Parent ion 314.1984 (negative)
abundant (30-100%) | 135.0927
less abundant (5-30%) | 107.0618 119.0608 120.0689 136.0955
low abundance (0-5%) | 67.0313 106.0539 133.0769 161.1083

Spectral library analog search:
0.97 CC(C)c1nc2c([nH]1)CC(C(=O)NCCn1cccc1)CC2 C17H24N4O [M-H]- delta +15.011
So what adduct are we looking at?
[M-H]-
Neutral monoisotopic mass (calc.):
315.2059
Possible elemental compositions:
C17H25N5O (-0.7 ppm), C14H26FN5O2 (-4.4 ppm), C17H30FNOS (+7.8 ppm); 11 CHNOPSFCl formulas within 10 ppm
Top-ranked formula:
C17H25N5O
Loss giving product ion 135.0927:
C9H13N3O
Calculate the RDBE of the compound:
8
Structure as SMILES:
CC(C)c1nc2c([nH]1)CC(C(=O)NCCCn1cccn1)CC2
Instrument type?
Bruker timsTOF Pro 2
Collision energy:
60 eV
Collision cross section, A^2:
174.8
